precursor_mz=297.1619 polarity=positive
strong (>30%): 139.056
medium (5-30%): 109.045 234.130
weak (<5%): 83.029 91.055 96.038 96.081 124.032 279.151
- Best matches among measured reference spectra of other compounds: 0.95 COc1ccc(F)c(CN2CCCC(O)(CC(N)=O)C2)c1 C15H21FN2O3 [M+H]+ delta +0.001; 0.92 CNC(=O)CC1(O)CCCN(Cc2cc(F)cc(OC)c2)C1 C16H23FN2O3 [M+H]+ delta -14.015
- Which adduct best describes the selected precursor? [M+H]+
- Give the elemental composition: C15H21FN2O3
- Which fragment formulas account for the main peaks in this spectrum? 234.130 C14H17FNO+, 139.056 C8H8FO+, 109.045 C7H6F+
- Peaks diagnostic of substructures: 109.045 = fluorobenzyl; 91.055 = benzyl/tropylium
- Please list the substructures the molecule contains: amide; alcohol; methoxy; tertiary amine; benzene ring; piperidine; aryl fluoride
- Structure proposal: c1(F)cc(CN2CCCC(O)(CC(N)=O)C2)cc(OC)c1
- Which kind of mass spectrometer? Bruker timsTOF Pro 2
- Which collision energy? 40 eV
- CCS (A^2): 168.8
